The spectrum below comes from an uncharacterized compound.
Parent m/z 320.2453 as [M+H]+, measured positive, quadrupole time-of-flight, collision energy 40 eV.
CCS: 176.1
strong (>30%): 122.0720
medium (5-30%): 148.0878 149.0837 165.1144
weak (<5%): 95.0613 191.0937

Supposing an [M+H]+ ion, M works out to 320.2453 - 1.0073 = 319.2380 Da.
Q: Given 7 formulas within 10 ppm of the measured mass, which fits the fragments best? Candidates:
C14H30FN5O2 -1.0 ppm, 100%
C17H29N5O +2.5 ppm, 100%
C15H34N3O2P -2.6 ppm, 31%
Candidate C17H29N5O preferred (+2.5 ppm, RDBE 6); candidates such as C14H30FN5O2 achieve the same coverage only with more heteroatom kinds.
The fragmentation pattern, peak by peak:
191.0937 C9H11N4O+, loss of C8H19N
165.1144 C8H13N4+, loss of C9H17NO
149.0837 C7H9N4+, loss of C10H21NO
148.0878 C8H10N3+, loss of C9H20N2O
122.0720 C6H8N3+, loss of C11H22N2O
Likely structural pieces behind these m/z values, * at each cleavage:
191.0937 *C(=O)N1CCN(c2ncccn2)CC1
165.1144 *N1CCN(c2ncccn2)CC1
148.0878 *CCN(CC*)c1ncccn1
Assigned: N-[3-methyl-2-(propan-2-yl)butyl]-4-(pyrimidin-2-yl)piperazine-1-carboxamide / C17H29N5O / CC(C)C(CNC(=O)N1CCN(c2ncccn2)CC1)C(C)C
